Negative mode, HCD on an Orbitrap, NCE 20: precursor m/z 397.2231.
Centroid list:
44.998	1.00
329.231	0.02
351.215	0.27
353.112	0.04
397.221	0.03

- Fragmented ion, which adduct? [M+HCOO]-
- Formula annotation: C20H32O5
- What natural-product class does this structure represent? Terpenoids / Diterpenoids / Labdane diterpenoids
- Name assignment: Sterebin B
- Identify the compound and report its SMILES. CC(=O)C=CC1C(C)(O)C(O)C(OC(C)=O)C2C(C)(C)CCCC21C
- Which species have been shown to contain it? Stevia rebaudiana
